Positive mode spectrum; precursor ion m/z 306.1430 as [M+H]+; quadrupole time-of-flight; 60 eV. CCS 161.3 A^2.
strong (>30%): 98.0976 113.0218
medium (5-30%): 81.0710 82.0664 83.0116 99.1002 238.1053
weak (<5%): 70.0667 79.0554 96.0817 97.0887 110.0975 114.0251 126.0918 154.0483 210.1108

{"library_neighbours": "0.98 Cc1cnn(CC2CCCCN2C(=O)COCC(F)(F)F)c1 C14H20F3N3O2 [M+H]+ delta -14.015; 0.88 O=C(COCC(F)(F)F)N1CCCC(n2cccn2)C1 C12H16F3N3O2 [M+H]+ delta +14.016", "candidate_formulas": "C13H18F3N3O2 (+2.0 ppm), C10H20ClN7O2 (-3.2 ppm), C18H21ClFN (+3.5 ppm), C13H21F2N3OS (-5.3 ppm); 26 CHNOPSFCl formulas within 10 ppm", "formula": "C13H18F3N3O2", "precursor_ion": "C13H19F3N3O2+", "fragments": "238.1053 C10H15F3NO2+, 113.0218 C3H4F3O+, 98.0976 C6H12N+, 96.0817 C6H10N+, 83.0116 C4H3O2+, 82.0664 C5H8N+, 81.0710 C6H9+", "groups": "amide; piperidine; pyrazole; trifluoromethyl", "name": "1-{2-[(1H-pyrazol-1-yl)methyl]piperidin-1-yl}-2-(2,2,2-trifluoroethoxy)ethan-1-one", "smiles": "O=C(COCC(F)(F)F)N1CCCCC1Cn1cccn1"}
